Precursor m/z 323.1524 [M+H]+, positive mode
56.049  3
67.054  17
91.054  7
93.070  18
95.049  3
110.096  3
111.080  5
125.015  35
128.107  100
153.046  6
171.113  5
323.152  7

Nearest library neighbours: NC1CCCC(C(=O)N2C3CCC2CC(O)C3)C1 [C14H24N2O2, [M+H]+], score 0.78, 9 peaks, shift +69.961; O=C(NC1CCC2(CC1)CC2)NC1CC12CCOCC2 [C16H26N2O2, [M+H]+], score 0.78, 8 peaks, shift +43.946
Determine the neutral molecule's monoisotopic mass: 322.1448
Suggest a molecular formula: C17H23ClN2O2
Annotate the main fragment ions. 128.107 C7H14NO+; 125.015 C7H6Cl+; 93.070 C7H9+
Proposed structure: N1(C(=O)NC(CC)c2ccc(Cl)cc2)C2CCC1C(CO)C2
Instrument: Orbitrap ID-X
CE: merged NCE 20/30/60
